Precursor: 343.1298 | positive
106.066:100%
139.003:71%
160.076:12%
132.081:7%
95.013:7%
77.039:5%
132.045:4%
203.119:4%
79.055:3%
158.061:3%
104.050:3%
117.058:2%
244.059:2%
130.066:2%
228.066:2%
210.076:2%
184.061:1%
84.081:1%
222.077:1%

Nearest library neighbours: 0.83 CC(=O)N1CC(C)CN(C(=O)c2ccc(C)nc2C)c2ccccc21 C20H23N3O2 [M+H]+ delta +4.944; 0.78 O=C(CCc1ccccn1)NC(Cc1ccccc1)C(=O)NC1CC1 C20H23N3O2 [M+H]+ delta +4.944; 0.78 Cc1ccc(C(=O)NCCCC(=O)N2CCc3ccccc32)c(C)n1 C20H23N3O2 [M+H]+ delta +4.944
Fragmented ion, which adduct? [M+H]+
Formulas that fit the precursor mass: C18H18N2O5 (+2.8 ppm), C11H23FN4O3S2 (+8.7 ppm), C12H23ClN2O7 (+9.2 ppm); 74 CHNOPSFCl formulas within 10 ppm
What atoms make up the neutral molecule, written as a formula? C18H18N2O5
Identify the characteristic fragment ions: 77.039 = phenyl
Which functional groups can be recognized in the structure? carboxylic acid; amide; lactam; benzene ring; furan
2D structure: CCN(C(=O)c1ccc(C(=O)O)o1)C1CCN(c2ccccc2)C1=O
Instrument: Bruker timsTOF Pro 2
Collision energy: 40 eV
CCS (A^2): 179.4
